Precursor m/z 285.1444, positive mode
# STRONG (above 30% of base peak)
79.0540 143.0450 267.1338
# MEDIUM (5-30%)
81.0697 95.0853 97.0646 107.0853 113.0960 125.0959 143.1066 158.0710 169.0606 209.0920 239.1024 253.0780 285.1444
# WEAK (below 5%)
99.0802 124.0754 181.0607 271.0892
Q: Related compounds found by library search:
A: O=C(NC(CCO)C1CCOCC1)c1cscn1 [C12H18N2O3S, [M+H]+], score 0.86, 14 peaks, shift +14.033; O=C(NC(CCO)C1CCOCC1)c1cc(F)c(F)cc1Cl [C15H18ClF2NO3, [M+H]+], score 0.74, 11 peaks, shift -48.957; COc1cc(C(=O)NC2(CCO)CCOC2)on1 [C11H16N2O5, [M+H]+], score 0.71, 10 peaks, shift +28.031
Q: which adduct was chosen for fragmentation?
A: [M+H]+
Q: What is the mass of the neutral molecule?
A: 284.1372
Q: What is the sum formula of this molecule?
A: C13H20N2O5
Q: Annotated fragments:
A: 267.1338 C13H19N2O4+; 143.0450 C5H7N2O3+; 79.0540 C6H7+
Q: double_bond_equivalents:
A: 5
Q: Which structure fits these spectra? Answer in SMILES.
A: COc1cc(C(=O)NC(CCO)C2CCOCC2)on1
Q: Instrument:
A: Orbitrap ID-X
Q: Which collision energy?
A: NCE 20
